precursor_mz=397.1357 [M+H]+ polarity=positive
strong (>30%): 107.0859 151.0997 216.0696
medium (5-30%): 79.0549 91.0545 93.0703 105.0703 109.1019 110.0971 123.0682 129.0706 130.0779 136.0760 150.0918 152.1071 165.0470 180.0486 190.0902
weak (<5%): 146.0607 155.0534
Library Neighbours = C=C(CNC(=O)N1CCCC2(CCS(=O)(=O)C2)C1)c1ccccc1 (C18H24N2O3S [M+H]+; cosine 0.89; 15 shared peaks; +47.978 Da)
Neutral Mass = 396.1274
Formula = C19H25ClN2O3S
Fragments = 216.0696 C9H14NO3S+, 107.0859 C8H11+, 93.0703 C7H9+
Groups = sulfone; urea; benzene ring; piperidine; aryl chloride
Smiles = O=C(NCC1(c2cccc(Cl)c2)CC1)N1CCCC2(CCS(=O)(=O)C2)C1
Name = N-{[1-(3-chlorophenyl)cyclopropyl]methyl}-2,2-dioxo-2lambda6-thia-7-azaspiro[4.5]decane-7-carboxamide
Instrument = Bruker timsTOF Pro 2
Collision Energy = 40 eV
Ccs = 181.2
